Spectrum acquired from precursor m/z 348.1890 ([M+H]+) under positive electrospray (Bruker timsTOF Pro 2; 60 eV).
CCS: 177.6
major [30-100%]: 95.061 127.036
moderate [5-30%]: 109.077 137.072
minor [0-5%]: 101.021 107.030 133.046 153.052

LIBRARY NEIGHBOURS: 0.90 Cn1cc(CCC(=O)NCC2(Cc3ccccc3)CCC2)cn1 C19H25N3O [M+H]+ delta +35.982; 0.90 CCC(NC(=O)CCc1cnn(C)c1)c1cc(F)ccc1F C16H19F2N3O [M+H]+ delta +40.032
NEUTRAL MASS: 347.1809
FORMULA: C19H23F2N3O
FRAGMENTS: 153.052 C9H7F2+; 137.072 C7H9N2O+; 127.036 C7H5F2+; 107.030 C7H4F+
RDBE: 9
SMILES: Cn1nccc1CCC(=O)NC1(c2ccc(F)cc2F)CCCCC1
